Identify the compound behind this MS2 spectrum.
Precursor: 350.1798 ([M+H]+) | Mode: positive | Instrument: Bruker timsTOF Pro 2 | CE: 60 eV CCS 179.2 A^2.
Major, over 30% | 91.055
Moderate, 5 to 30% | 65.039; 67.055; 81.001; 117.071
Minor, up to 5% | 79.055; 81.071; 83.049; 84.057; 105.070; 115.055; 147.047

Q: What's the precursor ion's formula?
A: C19H28NO3S+
Q: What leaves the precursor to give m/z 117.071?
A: C10H19NO3S
Q: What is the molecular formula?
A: C19H27NO3S
Q: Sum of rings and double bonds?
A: 7
Q: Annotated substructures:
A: amide; benzene ring
Q: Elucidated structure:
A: c1ccccc1CC1(CNC(=O)CC2(CS(C)(=O)=O)CC2)CCC1
